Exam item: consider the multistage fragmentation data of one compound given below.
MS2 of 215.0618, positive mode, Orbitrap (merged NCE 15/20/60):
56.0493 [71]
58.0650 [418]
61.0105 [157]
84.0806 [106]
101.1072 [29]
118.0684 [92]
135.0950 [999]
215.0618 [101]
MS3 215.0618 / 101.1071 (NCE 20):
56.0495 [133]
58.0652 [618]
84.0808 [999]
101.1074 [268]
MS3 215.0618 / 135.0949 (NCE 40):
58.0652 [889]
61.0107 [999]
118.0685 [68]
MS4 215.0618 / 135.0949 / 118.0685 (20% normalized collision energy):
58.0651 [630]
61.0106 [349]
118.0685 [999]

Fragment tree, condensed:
C5H16N2O3PS+, minus H3O3PS gives C5H13N2+
C5H16N2O3PS+, minus HO3P gives C5H15N2S+, minus H3N gives C5H12NS+
- What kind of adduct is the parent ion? [M+H]+
- State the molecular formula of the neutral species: C5H15N2O3PS
- Molecule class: Organophosphorus compounds / Organothiophosphorus compounds
- Output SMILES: NCCCNCCSP(=O)(O)O
- Compound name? amifostine
